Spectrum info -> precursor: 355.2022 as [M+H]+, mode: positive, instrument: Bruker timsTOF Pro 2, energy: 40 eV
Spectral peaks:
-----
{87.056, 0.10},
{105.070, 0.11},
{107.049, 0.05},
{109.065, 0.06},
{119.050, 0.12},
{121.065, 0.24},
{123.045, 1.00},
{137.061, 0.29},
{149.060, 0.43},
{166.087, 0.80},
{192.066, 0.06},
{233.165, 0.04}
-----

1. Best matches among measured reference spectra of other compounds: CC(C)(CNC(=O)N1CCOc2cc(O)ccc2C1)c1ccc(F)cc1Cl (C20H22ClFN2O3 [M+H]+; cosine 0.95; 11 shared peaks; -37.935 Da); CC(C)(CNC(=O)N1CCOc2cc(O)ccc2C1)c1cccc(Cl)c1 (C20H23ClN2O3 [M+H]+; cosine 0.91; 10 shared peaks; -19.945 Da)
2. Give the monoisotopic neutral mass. 354.1943
3. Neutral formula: C21H26N2O3
4. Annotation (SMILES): Cc1ccccc1C(C)(C)CNC(=O)N1CCOc2cc(O)ccc2C1
